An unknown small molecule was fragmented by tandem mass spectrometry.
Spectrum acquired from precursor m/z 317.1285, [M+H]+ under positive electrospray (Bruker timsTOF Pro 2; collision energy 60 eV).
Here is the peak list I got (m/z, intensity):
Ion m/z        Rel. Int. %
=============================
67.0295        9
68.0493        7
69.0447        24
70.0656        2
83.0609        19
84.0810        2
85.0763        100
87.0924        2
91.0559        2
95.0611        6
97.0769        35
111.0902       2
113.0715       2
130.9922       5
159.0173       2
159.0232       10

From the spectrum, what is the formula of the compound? C12H20N4O4S. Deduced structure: CCn1cc(S(=O)(=O)N2CCN(C(=O)C(C)O)CC2)cn1.
